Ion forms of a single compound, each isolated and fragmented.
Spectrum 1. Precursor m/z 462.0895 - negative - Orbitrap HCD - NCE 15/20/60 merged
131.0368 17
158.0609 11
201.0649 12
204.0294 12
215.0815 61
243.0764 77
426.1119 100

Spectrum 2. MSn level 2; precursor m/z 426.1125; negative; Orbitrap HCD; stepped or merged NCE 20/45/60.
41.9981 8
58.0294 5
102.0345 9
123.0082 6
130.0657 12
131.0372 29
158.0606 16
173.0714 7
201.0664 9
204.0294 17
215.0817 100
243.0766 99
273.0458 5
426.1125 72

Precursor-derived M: 427.1201 from 462.0895 as [M+Cl]-, 427.1198 from 426.1125 as [M-H]-.
1. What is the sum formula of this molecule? C21H21N3O5S
2. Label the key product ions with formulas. from the [M-H]- precursor, 243.0766 C13H11N2O3-, 215.0817 C12H11N2O2-, 201.0664 C11H9N2O2-, 102.0345 C7H4N-, 41.9981 CNO-
3. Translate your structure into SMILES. COc1ccc(-c2c(C)noc2NC(C)=O)cc1S(=O)(=O)N1CCc2ccccc21
4. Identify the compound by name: N-{4-[3-(2,3-DIHYDRO-1H-INDOLE-1-SULFONYL)-4-METHOXYPHENYL]-3-METHYL-1,2-OXAZOL-5-YL}ACETAMIDE
